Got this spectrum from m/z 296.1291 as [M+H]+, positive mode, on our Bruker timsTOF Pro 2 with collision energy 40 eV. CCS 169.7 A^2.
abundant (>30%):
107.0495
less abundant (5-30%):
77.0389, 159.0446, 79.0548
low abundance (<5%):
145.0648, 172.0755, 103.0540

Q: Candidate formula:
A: C18H17NO3
Q: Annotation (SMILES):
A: Cc1c(C(=O)N(C)Cc2cccc(O)c2)oc2ccccc12
